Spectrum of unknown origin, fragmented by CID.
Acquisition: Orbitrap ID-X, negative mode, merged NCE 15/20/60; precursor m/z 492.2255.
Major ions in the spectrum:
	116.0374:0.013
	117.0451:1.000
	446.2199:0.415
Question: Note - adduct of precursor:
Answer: [M+HCOO]-
Question: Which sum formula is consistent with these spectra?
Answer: C25H29N5O3
Question: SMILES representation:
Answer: O=C(Nc1cccc(C(=O)N2CCCC(CN3CCOCC3)C2)c1)c1ccc2nc[nH]c2c1
